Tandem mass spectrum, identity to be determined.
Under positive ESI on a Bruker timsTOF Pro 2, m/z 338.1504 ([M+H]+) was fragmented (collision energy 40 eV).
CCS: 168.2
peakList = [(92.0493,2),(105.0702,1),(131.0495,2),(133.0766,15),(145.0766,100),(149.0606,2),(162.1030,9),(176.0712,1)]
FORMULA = C19H19N3O3
GROUPS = carboxylic acid; amide; benzene ring; imidazole
SMILES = [nH]1c(CCNC(=O)CCc2ccc(C(=O)O)cc2)nc2ccccc12
NAME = 4-(2-{[2-(1H-1,3-benzodiazol-2-yl)ethyl]carbamoyl}ethyl)benzoic acid
